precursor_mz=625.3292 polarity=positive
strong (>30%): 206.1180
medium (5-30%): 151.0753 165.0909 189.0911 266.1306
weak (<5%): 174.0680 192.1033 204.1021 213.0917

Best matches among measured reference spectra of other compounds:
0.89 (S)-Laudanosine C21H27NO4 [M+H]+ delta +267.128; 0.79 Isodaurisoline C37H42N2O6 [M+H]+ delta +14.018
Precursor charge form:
[M+H]+
Determine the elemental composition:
C38H44N2O6
Chemotaxonomic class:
Isoquinolines and derivatives / Benzylisoquinolines
What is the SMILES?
c12cc(OC)c(OC)cc1C(Cc1ccc(Oc3cc(CC4c5cc(OC)c(OC)cc5CCN4C)ccc3O)cc1)N(C)CC2
Substance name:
Dauricine
Predominant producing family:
Menispermaceae
Instrument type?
Orbitrap ID-X
Energy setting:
NCE 45%
